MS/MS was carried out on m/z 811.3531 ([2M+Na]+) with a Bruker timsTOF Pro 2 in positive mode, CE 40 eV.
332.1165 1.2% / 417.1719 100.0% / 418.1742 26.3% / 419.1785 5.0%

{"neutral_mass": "394.1816", "formula": "C19H24F2N4O3"}
